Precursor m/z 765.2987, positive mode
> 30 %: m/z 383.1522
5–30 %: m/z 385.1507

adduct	[2M+H]+
formula	C22H23ClN2O2
precursor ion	C44H47Cl2N4O4+
fragments	383.1522 C22H24ClN2O2+
instrument	Bruker timsTOF Pro 2
collision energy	20 eV
ccs	278.6
